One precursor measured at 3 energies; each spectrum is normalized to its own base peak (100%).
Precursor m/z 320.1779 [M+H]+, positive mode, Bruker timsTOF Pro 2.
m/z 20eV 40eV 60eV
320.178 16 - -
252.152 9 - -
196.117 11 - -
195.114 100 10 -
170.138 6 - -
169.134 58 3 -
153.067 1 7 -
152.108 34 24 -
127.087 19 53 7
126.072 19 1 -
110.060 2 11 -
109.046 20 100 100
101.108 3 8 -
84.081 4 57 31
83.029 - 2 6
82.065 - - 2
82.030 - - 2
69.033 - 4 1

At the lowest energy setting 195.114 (C10H15N2O2+) is the base peak; at the highest, 109.046 (C7H6F+) is.
Label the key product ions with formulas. 195.114 C10H15N2O2+; 169.134 C9H17N2O+; 127.087 C6H11N2O+; 126.072 C7H9FN+; 110.060 C6H8NO+; 109.046 C7H6F+; 84.081 C5H10N+
Provide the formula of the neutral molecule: C17H22FN3O2
What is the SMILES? O=C(NCc1cccc(F)c1)NC1CCN(C(=O)C2CC2)CC1
